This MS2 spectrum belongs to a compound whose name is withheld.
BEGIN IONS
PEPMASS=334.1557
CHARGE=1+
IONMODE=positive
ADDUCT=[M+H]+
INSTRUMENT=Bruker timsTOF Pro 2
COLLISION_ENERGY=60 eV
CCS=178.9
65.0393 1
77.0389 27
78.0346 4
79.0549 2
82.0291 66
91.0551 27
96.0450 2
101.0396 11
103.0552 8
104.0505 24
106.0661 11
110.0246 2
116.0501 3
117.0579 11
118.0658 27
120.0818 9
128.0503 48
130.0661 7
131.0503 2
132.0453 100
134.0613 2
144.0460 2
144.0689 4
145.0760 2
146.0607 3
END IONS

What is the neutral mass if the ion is [M+H]+? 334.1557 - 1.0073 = 333.1484 Da.
Tolerance 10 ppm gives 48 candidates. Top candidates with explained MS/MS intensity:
C17H20FN3O3 -1.3 ppm, 100%
C20H19N3O2 +2.1 ppm, 100%
C18H24NO3P -2.9 ppm, 99%
C19H24ClNO2 -3.4 ppm, 99%
C17H23N3O2S -8.0 ppm, 100%
Equal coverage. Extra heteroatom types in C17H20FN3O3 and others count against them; C20H19N3O2 stands (+2.1 ppm, RDBE 13).
Main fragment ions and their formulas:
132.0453 C8H6NO+, loss of C12H14N2O
128.0503 C9H6N+, loss of C11H14N2O2
118.0658 C8H8N+, loss of C12H12N2O2
104.0505 C7H6N+, loss of C13H14N2O2
91.0551 C7H7+, loss of C13H13N3O2; benzyl/tropylium
82.0291 C4H4NO+, loss of C16H16N2O
77.0389 C6H5+, loss of C14H15N3O2; phenyl
The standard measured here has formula C20H19N3O2 and structure Cc1cc(C(=O)Nc2ccccc2CN2CCc3ccccc32)on1.
